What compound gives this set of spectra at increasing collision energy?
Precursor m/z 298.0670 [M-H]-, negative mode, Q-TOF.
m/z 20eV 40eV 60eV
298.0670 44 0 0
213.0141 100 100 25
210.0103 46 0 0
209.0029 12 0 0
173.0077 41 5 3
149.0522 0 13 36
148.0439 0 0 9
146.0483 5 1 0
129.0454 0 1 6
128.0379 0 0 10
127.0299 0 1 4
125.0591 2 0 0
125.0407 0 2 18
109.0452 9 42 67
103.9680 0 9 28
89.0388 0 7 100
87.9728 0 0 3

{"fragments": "173.0077 C7H6FO2S-, 109.0452 C7H6F-, 89.0388 C7H5-", "formula": "C12H14FN3O3S", "smiles": "c1cc(C)c(S(=O)(=O)Nc2nnc(C(C)C)o2)c(F)c1"}
